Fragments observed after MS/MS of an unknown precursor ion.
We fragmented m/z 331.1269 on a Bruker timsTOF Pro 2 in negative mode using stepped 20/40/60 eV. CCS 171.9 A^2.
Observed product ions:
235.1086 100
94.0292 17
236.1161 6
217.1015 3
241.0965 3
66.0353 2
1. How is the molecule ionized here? [M-H]-
2. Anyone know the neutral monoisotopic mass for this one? 332.1348
3. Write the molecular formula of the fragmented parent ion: C15H18F3N2O3-
4. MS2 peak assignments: 236.1161 C12H16N2O3-; 235.1086 C12H15N2O3-; 94.0292 C5H4NO-
5. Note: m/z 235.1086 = C12H15N2O3-
6. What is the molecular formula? C15H19F3N2O3
7. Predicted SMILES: CC(Oc1ncccc1C(=O)NCC1(CCO)CC1)C(F)(F)F
